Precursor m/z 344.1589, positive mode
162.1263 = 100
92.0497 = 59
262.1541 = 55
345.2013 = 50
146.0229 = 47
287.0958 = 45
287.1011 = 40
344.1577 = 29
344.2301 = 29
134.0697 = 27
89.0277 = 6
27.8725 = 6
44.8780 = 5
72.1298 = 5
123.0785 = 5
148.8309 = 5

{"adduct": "[M+H]+", "formula": "C16H20F3N3O2", "precursor_ion": "C16H21F3N3O2+", "smiles": "CCCN(CC(F)(F)F)C(=O)c1cccc(NC(=O)NC2CC2)c1", "name": "3-[(cyclopropylcarbamoyl)amino]-N-propyl-N-(2,2,2-trifluoroethyl)benzamide", "instrument": "Bruker timsTOF Pro 2", "collision_energy": "20/40/60 eV combined", "ccs": "186.9"}
